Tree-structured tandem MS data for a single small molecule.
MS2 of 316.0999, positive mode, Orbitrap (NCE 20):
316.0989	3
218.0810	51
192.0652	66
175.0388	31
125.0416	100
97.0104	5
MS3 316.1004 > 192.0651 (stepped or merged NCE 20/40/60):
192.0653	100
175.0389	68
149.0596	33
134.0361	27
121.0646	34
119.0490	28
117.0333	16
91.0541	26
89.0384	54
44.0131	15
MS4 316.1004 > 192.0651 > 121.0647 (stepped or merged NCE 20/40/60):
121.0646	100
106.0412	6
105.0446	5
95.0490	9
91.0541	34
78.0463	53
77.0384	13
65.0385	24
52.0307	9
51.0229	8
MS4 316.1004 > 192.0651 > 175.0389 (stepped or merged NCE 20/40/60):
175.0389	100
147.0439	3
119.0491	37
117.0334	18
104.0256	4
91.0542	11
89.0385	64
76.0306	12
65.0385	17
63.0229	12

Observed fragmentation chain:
C17H18NO3S+ -(C7H8S)-> C10H10NO3+ -(C2HNO2)-> C8H9O+
C17H18NO3S+ -(C7H8S)-> C10H10NO3+ -(H3N)-> C10H7O3+
- Ionization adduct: [M+H]+
- Based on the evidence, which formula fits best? C17H17NO3S
- Give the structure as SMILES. COc1cccc2cc(C(=O)NC(C)Cc3cccs3)oc12
